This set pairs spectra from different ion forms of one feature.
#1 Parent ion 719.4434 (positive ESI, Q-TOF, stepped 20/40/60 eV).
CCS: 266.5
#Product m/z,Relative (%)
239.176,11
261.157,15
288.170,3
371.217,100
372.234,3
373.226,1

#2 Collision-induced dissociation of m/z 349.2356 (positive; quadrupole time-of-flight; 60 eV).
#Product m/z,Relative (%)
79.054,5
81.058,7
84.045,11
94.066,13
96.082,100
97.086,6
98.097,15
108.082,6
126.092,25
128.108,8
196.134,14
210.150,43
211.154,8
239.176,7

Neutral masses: 348.2271 from 719.4434 as [2M+Na]+, 348.2283 from 349.2356 as [M+H]+.
State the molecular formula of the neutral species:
C17H28N6O2
Main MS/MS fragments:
from the [2M+Na]+ precursor, 371.217 C17H28N6NaO2+; 261.157 C13H22N2NaO2+; 239.176 C13H23N2O2+
Compound:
4-{1-[(1-cyclopropyl-1H-1,2,3,4-tetrazol-5-yl)methyl]piperidine-4-carbonyl}-2,6-dimethylmorpholine
Proposed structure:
CC1CN(C(=O)C2CCN(Cc3nnnn3C3CC3)CC2)CC(C)O1
